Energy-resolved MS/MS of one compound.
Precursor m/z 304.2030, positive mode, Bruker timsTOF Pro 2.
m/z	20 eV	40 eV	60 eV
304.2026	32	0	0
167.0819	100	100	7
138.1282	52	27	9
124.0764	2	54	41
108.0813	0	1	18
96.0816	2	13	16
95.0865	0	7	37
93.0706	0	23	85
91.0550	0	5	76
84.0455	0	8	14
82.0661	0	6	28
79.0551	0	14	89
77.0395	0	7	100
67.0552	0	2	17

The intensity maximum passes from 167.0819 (C8H11N2O2+) at low energy to 77.0395 (C6H5+) at high energy.
ADDUCT: [M+H]+
FRAGMENTS: 167.0819 C8H11N2O2+, 138.1282 C9H16N+, 124.0764 C7H10NO+, 108.0813 C7H10N+, 96.0816 C6H10N+, 95.0865 C7H11+, 93.0706 C7H9+, 91.0550 C7H7+
FORMULA: C17H25N3O2
SMILES: Cc1nc(CCNC(=O)N2C3CCC2CC2(CC2)C3)c(C)o1
